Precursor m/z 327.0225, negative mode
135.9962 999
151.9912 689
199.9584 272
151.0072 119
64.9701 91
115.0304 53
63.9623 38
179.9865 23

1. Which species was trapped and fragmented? [M-H]-
2. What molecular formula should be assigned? C13H13ClN2O4S
3. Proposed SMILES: CC1CN(S(=O)(=O)c2ccc(C#N)c(Cl)c2)CC1C(=O)O
4. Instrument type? Orbitrap ID-X
5. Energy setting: NCE 60
